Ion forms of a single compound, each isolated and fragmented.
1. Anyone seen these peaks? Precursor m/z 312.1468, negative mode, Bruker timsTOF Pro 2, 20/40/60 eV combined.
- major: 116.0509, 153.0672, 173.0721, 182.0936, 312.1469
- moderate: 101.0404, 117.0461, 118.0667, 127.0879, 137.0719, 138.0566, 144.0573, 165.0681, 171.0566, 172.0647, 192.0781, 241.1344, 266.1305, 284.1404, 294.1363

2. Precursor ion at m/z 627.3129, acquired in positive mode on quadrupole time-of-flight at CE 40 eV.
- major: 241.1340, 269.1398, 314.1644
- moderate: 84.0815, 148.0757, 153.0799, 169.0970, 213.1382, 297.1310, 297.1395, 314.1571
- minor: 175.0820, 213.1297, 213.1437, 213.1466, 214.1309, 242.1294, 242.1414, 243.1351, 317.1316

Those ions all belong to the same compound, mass 313.1541 from 312.1468 as [M-H]-, 313.1528 from 627.3129 as [2M+H]+.
Which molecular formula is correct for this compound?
C16H19N5O2
Major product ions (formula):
from the [2M+H]+ precursor, 269.1398 C15H17N4O+; 242.1414 C13H16N5+; 169.0970 C8H13N2O2+; 84.0815 C5H10N+
Annotated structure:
NC(=O)C1(NC(=O)Cn2cc(-c3ccccc3)nn2)CCCC1
